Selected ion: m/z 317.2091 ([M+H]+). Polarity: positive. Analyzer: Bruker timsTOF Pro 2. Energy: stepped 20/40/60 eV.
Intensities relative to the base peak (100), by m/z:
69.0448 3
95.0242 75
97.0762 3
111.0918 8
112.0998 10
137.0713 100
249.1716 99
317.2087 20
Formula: C16H24N6O
Smiles: CCCn1cc(C(=O)N2CCN(CC)C(c3ncc[nH]3)C2)cn1
Name: 1-ethyl-2-(1H-imidazol-2-yl)-4-(1-propyl-1H-pyrazole-4-carbonyl)piperazine
